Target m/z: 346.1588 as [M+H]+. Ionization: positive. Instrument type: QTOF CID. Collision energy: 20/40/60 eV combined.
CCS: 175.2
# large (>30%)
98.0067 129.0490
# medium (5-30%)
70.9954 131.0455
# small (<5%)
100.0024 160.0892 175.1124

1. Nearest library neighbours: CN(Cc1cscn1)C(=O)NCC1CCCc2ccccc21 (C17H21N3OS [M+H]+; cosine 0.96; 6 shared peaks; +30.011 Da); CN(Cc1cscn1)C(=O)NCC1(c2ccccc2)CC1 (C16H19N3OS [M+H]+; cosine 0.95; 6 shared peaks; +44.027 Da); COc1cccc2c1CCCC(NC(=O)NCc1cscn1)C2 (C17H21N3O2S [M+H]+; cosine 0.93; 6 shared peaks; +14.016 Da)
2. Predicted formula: C18H23N3O2S
3. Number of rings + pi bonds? 9
4. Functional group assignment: methoxy; urea; benzene ring; thiazole
5. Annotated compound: 1-[(6-methoxy-1,2,3,4-tetrahydronaphthalen-1-yl)methyl]-3-methyl-3-[(1,3-thiazol-4-yl)methyl]urea
6. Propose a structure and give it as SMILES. COc1ccc2c(c1)CCCC2CNC(=O)N(C)Cc1cscn1
